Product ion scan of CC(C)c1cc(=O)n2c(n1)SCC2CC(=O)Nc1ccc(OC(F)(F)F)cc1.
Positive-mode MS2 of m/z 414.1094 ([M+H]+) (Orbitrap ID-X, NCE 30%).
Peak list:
```text
[171.0587,180]
[209.0746,155]
[237.0695,962]
[244.0582,999]
[414.1098,286]
```
